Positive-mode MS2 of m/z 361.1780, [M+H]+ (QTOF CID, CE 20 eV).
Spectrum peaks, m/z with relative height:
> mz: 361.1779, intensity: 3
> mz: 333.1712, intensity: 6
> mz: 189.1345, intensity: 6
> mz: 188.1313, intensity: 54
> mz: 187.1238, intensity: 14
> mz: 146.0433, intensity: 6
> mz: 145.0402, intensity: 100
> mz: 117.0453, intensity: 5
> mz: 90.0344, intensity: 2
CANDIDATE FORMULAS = C20H20N6O (+2.4 ppm), C15H26FN4O3P (-5.4 ppm), C15H20F4N6 (+6.0 ppm), C18H30Cl2N2O (-7.8 ppm), C14H25ClN6O3 (+8.5 ppm); 65 CHNOPSFCl formulas within 10 ppm
FORMULA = C20H20N6O
FRAGMENTS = 188.1313 C12H16N2+, 187.1238 C12H15N2+
RDBE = 14
SMILES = N12CCCCC1CN(C(=O)c1cccc(-n3cnnn3)c1)c1ccccc12
NAME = 1-(3-{5H,6H,6aH,7H,8H,9H,10H-pyrido[1,2-a]quinoxaline-5-carbonyl}phenyl)-1H-1,2,3,4-tetrazole
